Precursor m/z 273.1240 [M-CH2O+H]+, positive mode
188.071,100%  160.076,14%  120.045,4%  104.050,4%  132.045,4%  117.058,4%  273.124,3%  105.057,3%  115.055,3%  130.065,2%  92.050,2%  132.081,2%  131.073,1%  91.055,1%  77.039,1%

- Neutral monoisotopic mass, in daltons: 302.1267
- Which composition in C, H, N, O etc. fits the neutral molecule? C16H18N2O4
- Fragmentation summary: 188.071 C11H10NO2+, 160.076 C10H10NO+, 117.058 C8H7N+
- Functional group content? amide, methoxy, benzene ring
- SMILES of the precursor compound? COc1cc(C(=O)NCC2CCOC2c2ccccc2)on1
- Which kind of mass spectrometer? Bruker timsTOF Pro 2
- CE: 20/40/60 eV combined
- Collision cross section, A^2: 164.7
